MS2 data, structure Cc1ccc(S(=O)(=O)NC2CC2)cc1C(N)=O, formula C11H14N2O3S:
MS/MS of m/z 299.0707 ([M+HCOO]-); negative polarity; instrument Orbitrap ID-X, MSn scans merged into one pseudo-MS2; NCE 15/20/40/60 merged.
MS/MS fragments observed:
strong (>30%): 41.998 [CNO-] 63.962 [O2S-] 198.022 [C8H8NO3S-] 253.064 [C11H13N2O3S-]
medium (5-30%): 64.970 [HO2S-] 120.012 [C3H6NO2S-] 133.053 [C8H7NO-] 134.061 [C8H8NO-] 155.017 [C7H7O2S-] 210.059 [C10H12NO2S-]
weak (<5%): 44.998 206.015 [C9H6N2O2S-] 224.025 [C9H8N2O3S-]
